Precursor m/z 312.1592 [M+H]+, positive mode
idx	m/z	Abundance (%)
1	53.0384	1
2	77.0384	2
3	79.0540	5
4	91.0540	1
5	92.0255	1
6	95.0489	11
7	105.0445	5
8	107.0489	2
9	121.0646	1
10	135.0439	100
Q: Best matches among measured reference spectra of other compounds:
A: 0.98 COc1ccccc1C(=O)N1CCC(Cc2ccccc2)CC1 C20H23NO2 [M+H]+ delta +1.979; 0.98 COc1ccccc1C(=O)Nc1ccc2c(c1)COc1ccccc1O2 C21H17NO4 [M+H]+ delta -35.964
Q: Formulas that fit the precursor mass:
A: C19H21NO3 (-0.7 ppm), C12H21N7OS (-2.9 ppm), C14H24F3NOS (-3.7 ppm), C12H18FN7O2 (+4.3 ppm), C16H22FNO4 (-4.4 ppm); 16 CHNOPSFCl formulas within 5 ppm
Q: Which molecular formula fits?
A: C19H21NO3
Q: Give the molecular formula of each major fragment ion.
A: 135.0439 C8H7O2+, 95.0489 C6H7O+, 79.0540 C6H7+
Q: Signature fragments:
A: 135.0439 = methylenedioxybenzyl or methoxybenzoyl
Q: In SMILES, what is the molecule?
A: COc1ccc(C2CCN(C(=O)c3ccccc3OC)C2)cc1
Q: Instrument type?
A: Orbitrap ID-X
Q: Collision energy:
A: NCE 60
